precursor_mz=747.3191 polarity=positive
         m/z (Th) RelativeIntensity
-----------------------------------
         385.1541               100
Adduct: [2M+Na]+
Formula: C19H23FN2O4
Instrument: Bruker timsTOF Pro 2
Collision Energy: 40 eV
Ccs: 278.6
